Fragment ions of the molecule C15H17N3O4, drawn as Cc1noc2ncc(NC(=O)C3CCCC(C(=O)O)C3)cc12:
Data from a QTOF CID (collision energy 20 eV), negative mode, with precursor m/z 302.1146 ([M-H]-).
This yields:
- +++ (above 30% of base peak): 302.1146 [C15H16N3O4-], 258.1248 [C14H16N3O2-]
- ++ (5-30%): 287.0913 [C14H13N3O4-], 243.1013, 217.0980 [C12H13N2O2-], 160.0152 [C7H2N3O2-], 148.0514 [C7H6N3O-], 133.0281 [C8H5O2-]
CCS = 171.8
